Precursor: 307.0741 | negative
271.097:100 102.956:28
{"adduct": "[M+Cl]-", "formula": "C16H16O4", "fragments": "271.097 C16H15O4-", "np_class": "Shikimates and Phenylpropanoids; Flavonoids", "name": "Loureirin C", "smiles": "COc1cc(O)ccc1CCC(=O)c1ccc(O)cc1", "reported_from": "Dracaena draco, Dracaena cochinchinensis and others", "instrument": "Orbitrap ID-X", "collision_energy": "20% (normalized)"}
